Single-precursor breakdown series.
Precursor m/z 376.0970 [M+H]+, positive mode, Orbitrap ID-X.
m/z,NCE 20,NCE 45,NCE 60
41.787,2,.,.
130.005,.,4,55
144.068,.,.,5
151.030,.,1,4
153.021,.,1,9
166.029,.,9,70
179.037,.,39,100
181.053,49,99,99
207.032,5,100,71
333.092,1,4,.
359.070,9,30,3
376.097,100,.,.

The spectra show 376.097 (C17H16ClFN5O2+) as the strongest signal at low energy, with 179.037 (C9H8ClN2+) taking its place at high energy.
- For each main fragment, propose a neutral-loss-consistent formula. 359.070 C17H13ClFN4O2+, 207.032 C10H8ClN2O+, 181.053 C9H10ClN2+, 179.037 C9H8ClN2+
- Give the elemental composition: C17H15ClFN5O2
- Structural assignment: CCc1nc2ccc(Cl)cn2c1C(=O)Nc1ccc(F)c(NC(N)=O)c1
